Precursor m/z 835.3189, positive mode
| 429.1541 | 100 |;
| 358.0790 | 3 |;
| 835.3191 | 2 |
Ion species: [2M+Na]+. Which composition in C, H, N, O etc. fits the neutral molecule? C22H22N4O4. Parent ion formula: C44H44N8NaO8+. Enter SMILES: COc1cc(NC(=O)c2cnc3ccccc3n2)c(C(=O)N2CCCC2)cc1OC. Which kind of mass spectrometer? Bruker timsTOF Pro 2. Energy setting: stepped 20/40/60 eV. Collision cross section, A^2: 289.4.
